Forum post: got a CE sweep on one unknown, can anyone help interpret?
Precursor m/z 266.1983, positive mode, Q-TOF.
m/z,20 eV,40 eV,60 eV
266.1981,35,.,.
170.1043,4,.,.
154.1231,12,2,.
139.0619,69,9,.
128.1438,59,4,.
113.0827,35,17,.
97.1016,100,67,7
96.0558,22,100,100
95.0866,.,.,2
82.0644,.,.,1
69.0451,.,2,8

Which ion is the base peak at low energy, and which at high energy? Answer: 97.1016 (C7H13+) and 96.0558 (C4H6N3+), respectively.
{"adduct": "[M+H]+", "formula": "C13H23N5O", "smiles": "CN(C(=O)NCc1ncn(C)n1)C1CCCCCC1"}
